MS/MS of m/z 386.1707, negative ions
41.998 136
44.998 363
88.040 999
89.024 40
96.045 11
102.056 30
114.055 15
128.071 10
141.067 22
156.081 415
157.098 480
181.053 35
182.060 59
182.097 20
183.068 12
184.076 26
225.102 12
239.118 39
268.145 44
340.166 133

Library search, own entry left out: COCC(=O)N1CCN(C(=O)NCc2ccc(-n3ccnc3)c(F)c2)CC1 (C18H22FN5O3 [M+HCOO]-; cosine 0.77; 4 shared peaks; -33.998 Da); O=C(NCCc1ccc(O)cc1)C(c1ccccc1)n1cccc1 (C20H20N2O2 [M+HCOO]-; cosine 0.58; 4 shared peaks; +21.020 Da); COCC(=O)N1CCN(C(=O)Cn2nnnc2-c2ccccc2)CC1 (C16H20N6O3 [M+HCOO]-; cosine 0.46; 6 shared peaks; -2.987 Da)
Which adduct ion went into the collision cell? [M+HCOO]-
Candidate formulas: C16H27ClF3NO (-2.4 ppm), C15H19N9O (+3.6 ppm), C19H23N3O3 (-4.2 ppm); 21 CHNOPSFCl formulas within 5 ppm
Provide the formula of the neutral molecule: C19H23N3O3
Formula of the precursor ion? C20H24N3O5-
Top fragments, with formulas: 157.098 C7H13N2O2-; 156.081 C11H10N-; 88.040 C3H6NO2-
Functional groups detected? amide; methoxy; benzene ring; piperazine
Best-matching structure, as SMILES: c1[nH]cc(C(=O)N2CCN(C(=O)COC)CC2)c1Cc1ccccc1
Instrument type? Orbitrap ID-X
Collision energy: NCE 60%
